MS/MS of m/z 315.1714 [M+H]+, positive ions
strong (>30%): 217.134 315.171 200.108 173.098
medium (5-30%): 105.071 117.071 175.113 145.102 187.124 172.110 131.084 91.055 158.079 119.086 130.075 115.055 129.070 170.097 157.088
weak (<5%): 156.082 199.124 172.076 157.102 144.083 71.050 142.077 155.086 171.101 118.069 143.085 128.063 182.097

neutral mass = 314.1630
formula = C18H22N2O3
smiles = c1cc(C2(c3noc(C4CCCO4)n3)CCOCC2)ccc1C
instrument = Bruker timsTOF Pro 2
collision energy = 20/40/60 eV combined
ccs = 171.4
